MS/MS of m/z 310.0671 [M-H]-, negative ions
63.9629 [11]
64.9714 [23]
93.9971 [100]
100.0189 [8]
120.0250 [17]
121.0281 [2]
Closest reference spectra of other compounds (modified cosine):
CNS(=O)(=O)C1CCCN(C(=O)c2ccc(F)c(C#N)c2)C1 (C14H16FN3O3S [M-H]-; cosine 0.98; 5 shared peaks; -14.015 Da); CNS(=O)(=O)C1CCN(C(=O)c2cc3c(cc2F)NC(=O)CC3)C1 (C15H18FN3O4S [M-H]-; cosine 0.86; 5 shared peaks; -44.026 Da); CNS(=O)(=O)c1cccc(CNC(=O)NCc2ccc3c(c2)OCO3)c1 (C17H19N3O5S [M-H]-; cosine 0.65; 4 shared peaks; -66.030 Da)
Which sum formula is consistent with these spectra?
C13H14FN3O3S
Fragment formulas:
120.0250 C7H3FN-, 100.0189 C7H2N-, 93.9971 CH4NO2S-, 64.9714 HO2S-, 63.9629 O2S-
Tentative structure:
CNS(=O)(=O)C1CCN(C(=O)c2ccc(F)c(C#N)c2)C1
MS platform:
Bruker timsTOF Pro 2
CE:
40 eV
CCS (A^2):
166.6
